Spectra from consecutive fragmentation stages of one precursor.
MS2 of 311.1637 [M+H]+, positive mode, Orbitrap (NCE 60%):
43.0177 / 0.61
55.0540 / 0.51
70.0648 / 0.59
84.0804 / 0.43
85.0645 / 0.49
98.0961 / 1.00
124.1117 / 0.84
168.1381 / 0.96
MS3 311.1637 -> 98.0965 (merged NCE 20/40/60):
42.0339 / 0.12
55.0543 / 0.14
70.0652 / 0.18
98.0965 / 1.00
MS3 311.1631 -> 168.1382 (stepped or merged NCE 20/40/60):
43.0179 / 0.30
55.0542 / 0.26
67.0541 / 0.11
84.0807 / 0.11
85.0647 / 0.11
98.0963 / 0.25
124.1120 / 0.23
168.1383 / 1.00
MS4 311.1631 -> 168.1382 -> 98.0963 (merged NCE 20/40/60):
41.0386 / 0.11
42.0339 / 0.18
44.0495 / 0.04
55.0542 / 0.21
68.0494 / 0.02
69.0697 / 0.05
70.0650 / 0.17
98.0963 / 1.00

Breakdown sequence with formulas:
C15H24ClN4O+ -(C9H12ClN3O)-> C6H12N+
C15H24ClN4O+ -(C5H6ClN3)-> C10H18NO+ -(C4H6O)-> C6H12N+
1. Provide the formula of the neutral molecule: C15H23ClN4O
2. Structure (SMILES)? CN(c1ncc(Cl)cn1)C1CCN(CC2CCCO2)CC1
